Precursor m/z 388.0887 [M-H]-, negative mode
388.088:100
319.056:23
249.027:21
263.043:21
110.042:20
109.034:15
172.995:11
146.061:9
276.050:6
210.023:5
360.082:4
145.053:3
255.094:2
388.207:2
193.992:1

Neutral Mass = 389.0958
Formula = C17H16FN5O3S
Precursor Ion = C17H15FN5O3S-
Fragments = 319.056 C15H12FN2O3S-, 146.061 C9H8NO-, 110.042 C6H5FN-
Name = 3-[(4-fluorophenyl)sulfamoyl]-N-[2-(1H-1,2,3-triazol-1-yl)ethyl]benzamide
Smiles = n1nccn1CCNC(=O)c1cccc(S(=O)(=O)Nc2ccc(F)cc2)c1
Instrument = Bruker timsTOF Pro 2
Collision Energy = stepped 20/40/60 eV
Ccs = 184.7
